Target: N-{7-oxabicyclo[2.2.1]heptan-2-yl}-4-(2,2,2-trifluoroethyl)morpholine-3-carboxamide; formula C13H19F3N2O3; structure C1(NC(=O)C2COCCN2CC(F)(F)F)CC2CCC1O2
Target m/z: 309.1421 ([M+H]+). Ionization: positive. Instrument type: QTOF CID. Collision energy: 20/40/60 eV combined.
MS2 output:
large, over 30%	168.065
medium, 5 to 30%	309.143 140.069 138.053 112.038
small, up to 5%	150.053 110.022 92.031
Collision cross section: 166.6
